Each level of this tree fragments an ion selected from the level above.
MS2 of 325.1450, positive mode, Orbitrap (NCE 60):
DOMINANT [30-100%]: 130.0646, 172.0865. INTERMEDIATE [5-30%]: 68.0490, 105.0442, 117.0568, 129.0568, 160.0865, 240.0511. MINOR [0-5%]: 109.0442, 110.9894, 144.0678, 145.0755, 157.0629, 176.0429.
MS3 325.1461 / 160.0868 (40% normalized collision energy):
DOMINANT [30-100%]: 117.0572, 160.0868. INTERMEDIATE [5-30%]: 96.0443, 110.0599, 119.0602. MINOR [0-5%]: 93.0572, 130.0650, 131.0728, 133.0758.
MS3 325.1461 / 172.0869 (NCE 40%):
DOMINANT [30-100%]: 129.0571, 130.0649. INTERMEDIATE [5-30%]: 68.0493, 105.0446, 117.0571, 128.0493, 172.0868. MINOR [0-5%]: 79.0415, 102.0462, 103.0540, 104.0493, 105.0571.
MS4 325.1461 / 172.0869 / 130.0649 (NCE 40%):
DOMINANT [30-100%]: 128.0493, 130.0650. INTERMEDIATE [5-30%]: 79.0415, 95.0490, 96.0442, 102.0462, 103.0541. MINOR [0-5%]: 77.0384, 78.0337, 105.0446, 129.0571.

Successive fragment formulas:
C18H18FN4O+, minus C9H8FNO gives C9H10N3+
C18H18FN4O+, minus C8H8FNO gives C10H10N3+, minus CH2N2 gives C9H8N+
Which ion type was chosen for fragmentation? [M+H]+. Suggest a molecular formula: C18H17FN4O. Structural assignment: Cn1nc(-c2ccccn2)cc1CNC(=O)Cc1ccc(F)cc1.
